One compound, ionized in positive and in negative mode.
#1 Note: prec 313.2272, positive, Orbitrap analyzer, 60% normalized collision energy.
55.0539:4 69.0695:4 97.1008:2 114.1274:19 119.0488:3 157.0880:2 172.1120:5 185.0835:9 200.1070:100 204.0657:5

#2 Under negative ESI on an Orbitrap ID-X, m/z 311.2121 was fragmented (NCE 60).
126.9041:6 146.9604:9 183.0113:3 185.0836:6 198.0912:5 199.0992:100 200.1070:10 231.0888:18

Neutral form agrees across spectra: 312.2199 from 313.2272 as [M+H]+, 312.2194 from 311.2121 as [M-H]-.
FORMULA	C20H28N2O
FRAGMENTS	from the [M+H]+ precursor, 200.1070 C13H14NO+; 185.0835 C12H11NO+; 172.1120 C12H14N+; 114.1274 C7H16N+; 69.0695 C5H9+
NAME	6-ethyl-3-[(2-ethyl-1-piperidinyl)methyl]-2-methyl-4-quinolinol
SMILES	CCc1ccc2[nH]c(C)c(CN3CCCCC3CC)c(=O)c2c1
